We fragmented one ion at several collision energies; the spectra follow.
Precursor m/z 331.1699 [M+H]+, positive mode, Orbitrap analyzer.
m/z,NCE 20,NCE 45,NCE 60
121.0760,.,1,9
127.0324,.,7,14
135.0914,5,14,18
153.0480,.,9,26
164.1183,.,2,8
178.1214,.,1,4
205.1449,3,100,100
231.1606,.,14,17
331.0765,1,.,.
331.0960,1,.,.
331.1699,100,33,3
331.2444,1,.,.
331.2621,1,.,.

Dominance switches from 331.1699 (C16H23N6S+) to 205.1449 (C11H17N4+) across the collision energy range.
Annotate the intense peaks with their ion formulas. 231.1606 C13H19N4+, 205.1449 C11H17N4+, 153.0480 C7H9N2S+, 127.0324 C5H7N2S+
Which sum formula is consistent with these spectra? C16H22N6S
Top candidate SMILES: Cc1nc(N2CCCC2)cc(N2CCN(c3nccs3)CC2)n1
